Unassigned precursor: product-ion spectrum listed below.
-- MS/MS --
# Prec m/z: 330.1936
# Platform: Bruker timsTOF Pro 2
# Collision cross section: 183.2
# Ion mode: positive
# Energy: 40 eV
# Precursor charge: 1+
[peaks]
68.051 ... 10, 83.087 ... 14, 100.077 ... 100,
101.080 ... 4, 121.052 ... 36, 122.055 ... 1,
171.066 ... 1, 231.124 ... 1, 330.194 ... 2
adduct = [M+H]+
fragments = 121.052 C5H5N4+, 100.077 C5H10NO+, 83.087 C6H11+
formula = C17H23N5O2
smiles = COC1CC(c2nnc3cnccn23)N(C(=O)C2CCCCC2)C1
